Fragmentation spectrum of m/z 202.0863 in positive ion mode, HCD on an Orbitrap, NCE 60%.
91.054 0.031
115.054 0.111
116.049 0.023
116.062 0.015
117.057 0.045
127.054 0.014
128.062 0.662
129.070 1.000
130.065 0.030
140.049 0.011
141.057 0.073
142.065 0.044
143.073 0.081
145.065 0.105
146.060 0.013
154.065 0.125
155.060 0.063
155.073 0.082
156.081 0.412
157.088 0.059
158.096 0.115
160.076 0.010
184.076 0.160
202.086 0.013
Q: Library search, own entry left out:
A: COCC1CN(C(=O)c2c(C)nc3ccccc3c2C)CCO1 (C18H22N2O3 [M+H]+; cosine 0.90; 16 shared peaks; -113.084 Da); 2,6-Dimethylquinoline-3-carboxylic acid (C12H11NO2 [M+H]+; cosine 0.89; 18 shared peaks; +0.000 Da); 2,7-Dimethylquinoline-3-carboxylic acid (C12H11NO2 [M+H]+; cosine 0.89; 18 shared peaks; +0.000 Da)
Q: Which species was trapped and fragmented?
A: [M+H]+
Q: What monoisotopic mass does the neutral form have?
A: 201.0790
Q: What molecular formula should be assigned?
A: C12H11NO2
Q: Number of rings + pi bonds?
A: 8
Q: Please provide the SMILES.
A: Cc1nc2ccccc2c(C)c1C(=O)O
